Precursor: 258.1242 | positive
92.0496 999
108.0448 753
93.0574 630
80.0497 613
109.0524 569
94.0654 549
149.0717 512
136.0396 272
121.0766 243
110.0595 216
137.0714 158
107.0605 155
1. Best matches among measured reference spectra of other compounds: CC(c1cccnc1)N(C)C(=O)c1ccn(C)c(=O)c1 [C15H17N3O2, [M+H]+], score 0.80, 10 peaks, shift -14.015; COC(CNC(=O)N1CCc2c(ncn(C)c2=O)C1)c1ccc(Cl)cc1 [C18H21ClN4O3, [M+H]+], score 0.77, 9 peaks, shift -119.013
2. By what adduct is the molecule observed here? [M+H]+
3. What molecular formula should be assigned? C14H15N3O2
4. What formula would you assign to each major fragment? 109.0524 C6H7NO+, 108.0448 C6H6NO+, 93.0574 C6H7N+, 92.0496 C6H6N+, 80.0497 C5H6N+
5. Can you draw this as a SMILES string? CN(Cc1cccnc1)C(=O)c1ccn(C)c(=O)c1
6. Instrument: Bruker timsTOF Pro 2
7. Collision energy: 40 eV
8. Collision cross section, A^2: 166.8
